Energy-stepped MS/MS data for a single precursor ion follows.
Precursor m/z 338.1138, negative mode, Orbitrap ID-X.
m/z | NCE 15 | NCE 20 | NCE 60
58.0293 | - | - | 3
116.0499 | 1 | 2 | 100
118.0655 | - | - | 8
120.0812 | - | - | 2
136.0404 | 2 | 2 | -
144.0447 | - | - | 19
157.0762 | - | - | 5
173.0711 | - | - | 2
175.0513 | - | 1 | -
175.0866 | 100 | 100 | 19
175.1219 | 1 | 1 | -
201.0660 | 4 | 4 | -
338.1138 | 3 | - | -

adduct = [M-H]-
formula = C18H17N3O4
smiles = CNC(=O)C1Cc2ccccc2N1C(=O)Nc1ccc2c(c1)OCO2
